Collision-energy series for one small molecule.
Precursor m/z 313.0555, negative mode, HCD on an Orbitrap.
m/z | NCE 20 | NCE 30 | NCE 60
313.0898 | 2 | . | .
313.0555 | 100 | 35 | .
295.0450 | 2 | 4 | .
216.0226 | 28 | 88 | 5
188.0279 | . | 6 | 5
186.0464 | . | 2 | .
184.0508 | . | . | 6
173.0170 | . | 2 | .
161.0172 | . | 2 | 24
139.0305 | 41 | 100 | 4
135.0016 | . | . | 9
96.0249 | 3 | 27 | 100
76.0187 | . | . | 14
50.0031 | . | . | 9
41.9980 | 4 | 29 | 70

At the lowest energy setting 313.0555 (C15H10FN4OS-) is the base peak; at the highest, 96.0249 (C5H3FN-) is.
1. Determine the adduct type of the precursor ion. [M-H]-
2. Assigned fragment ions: 216.0226 C10H6N3OS-; 161.0172 C8H5N2S-; 96.0249 C5H3FN-; 76.0187 C5H2N-; 41.9980 CNO-
3. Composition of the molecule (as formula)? C15H11FN4OS
4. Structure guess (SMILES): O=C(NCc1nccnc1-c1ccsc1)c1cncc(F)c1
